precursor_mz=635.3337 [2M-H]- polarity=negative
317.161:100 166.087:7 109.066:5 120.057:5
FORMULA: C16H22N4O3
PRECURSOR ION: C32H43N8O6-
FRAGMENTS: 317.161 C16H21N4O3-; 166.087 C9H12NO2-; 109.066 C7H9O-
SMILES: CCc1cc(C)c(C(=O)N(C)CC2OCCC2c2ncn[nH]2)o1
INSTRUMENT: Bruker timsTOF Pro 2
COLLISION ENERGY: stepped 20/40/60 eV
CCS: 246.1
